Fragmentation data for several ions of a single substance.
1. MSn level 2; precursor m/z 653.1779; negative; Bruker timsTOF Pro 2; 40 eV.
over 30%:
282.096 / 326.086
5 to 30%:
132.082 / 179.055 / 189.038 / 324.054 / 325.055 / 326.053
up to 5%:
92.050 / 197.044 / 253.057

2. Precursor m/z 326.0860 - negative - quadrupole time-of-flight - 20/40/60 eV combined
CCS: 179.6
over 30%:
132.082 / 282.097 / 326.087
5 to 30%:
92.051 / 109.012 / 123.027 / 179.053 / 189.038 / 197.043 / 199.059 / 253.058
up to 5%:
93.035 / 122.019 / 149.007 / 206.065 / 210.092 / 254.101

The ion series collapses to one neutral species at 327.0926 from 653.1779 as [2M-H]-; 327.0933 from 326.0860 as [M-H]-.
State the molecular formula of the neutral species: C18H17NO3S
For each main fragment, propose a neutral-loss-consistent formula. from the [M-H]- precursor, 282.097 C17H16NOS-; 189.038 C11H9OS-; 132.082 C9H10N-; 123.027 C7H7S-; 109.012 C6H5S-
Deduced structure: Cc1ccc(C(=O)N2CC(C(=O)O)C2)c(Sc2ccccc2)c1
Name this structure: 1-[4-methyl-2-(phenylsulfanyl)benzoyl]azetidine-3-carboxylic acid
